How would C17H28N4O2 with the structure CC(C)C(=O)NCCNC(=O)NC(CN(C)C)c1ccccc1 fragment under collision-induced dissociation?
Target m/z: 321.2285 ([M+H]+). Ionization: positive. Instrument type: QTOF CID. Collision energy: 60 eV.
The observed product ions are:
{m/z = 133.0892 | abundance = 100 / m/z = 148.1127 | abundance = 49 / m/z = 132.0816 | abundance = 33 / m/z = 91.0546 | abundance = 27 / m/z = 105.0704 | abundance = 27 / m/z = 103.0547 | abundance = 12 / m/z = 104.0622 | abundance = 11 / m/z = 114.0918 | abundance = 10 / m/z = 120.0814 | abundance = 9 / m/z = 118.0655 | abundance = 7 / m/z = 77.0390 | abundance = 5 / m/z = 79.0544 | abundance = 5 / m/z = 128.0501 | abundance = 5 / m/z = 146.0972 | abundance = 5 / m/z = 144.0812 | abundance = 4 / m/z = 147.1044 | abundance = 4 / m/z = 131.0728 | abundance = 3 / m/z = 130.0659 | abundance = 3 / m/z = 117.0583 | abundance = 3 / m/z = 87.0557 | abundance = 2}
CCS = 179.2
